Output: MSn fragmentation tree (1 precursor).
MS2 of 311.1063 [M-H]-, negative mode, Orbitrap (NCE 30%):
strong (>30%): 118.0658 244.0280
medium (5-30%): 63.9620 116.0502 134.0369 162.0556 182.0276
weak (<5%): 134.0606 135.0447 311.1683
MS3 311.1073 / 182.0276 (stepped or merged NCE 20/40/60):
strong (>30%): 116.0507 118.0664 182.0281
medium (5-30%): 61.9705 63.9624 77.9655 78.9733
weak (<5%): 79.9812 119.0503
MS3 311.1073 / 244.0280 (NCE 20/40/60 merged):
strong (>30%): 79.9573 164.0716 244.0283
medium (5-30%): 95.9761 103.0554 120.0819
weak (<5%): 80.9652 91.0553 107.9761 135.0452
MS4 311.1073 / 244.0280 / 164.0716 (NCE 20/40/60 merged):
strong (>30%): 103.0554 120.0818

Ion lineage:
C14H19N2O4S-, minus C6H11NO2 gives C8H8NO2S-
FORMULA: C14H20N2O4S
SMILES: O=C(O)c1cccc(CCNS(=O)(=O)N2CCCCC2)c1
